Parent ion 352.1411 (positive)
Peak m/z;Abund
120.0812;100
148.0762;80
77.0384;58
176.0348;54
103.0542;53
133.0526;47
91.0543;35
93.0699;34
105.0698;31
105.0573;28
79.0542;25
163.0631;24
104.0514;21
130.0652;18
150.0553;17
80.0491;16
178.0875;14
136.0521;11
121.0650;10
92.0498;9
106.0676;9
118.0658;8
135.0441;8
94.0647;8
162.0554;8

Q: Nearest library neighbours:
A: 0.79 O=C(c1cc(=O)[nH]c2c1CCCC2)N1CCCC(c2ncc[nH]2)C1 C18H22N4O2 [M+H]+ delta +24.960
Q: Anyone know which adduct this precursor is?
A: [M+H]+
Q: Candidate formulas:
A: C18H17N5O3 (+1.9 ppm), C10H21F4N5O2S (-3.9 ppm), C11H22FN7OS2 (+7.7 ppm); 65 CHNOPSFCl formulas within 10 ppm
Q: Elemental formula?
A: C18H17N5O3
Q: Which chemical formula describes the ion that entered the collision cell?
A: C18H18N5O3+
Q: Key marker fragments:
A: 77.0384 = phenyl
Q: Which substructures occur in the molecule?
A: amide, benzene ring
Q: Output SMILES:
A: Cc1cc2c(cc1NC(=O)C(C)n1nnc(-c3ccccc3)n1)OCO2
Q: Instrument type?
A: Bruker timsTOF Pro 2
Q: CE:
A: 60 eV
Q: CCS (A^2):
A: 187.1
